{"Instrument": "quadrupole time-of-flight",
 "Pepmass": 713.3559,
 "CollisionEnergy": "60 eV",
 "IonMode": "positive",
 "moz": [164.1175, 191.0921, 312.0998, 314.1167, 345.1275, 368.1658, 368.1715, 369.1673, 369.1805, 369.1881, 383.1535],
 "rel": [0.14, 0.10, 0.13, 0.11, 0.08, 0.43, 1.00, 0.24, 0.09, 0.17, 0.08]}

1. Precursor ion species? [2M+H]+
2. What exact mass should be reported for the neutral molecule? 356.1761
3. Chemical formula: C18H21FN6O
4. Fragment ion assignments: 164.1175 C9H14N3+
5. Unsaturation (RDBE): 11
6. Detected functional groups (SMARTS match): tertiary amine; benzene ring; pyrrolidine; pyrazole; pyrimidine
7. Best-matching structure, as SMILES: Cn1nccc1CN1CC(F)CC1CNc1nc2ccccc2c(=O)[nH]1
